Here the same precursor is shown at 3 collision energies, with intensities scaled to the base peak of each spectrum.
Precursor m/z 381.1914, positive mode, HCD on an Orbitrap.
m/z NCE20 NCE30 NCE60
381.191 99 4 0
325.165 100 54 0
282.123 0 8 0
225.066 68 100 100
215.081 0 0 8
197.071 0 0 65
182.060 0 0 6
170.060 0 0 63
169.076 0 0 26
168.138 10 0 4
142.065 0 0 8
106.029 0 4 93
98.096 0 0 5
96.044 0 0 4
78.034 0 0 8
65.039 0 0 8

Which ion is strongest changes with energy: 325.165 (C18H21N4O2+) at the low end, 225.066 (C13H9N2O2+) at the high end.
- Precursor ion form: [M+H]+
- Formula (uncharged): C21H24N4O3
- What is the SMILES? CCC(=O)N1CCCN(C(=O)c2cccc(NC(=O)c3cccnc3)c2)CC1
